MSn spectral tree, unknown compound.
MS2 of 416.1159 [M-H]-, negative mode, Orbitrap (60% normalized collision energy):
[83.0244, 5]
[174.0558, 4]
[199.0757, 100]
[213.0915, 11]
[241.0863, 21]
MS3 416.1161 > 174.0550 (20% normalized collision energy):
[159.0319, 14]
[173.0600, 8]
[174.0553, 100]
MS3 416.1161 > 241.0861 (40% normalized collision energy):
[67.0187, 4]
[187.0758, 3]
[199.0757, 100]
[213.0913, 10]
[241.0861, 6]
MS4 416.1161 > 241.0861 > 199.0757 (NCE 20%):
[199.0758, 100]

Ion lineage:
C21H22NO6S- -(C6H9NO3S)-> C15H13O3- -(C2H2O)-> C13H11O2-
Formula	C21H23NO6S
Smiles	Cc1coc2c1c(C)cc1oc(=O)c(CC(=O)NC3(C)CCS(=O)(=O)C3)c(C)c12
